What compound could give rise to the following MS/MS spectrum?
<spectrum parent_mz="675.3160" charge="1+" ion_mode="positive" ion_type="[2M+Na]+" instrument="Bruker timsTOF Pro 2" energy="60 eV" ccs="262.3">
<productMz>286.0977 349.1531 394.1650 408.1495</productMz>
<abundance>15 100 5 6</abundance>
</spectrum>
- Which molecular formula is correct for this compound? C19H22N2O3
- Structure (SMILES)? CC1CC(CNC(=O)c2cc(Oc3ccccc3)ccn2)C(C)O1
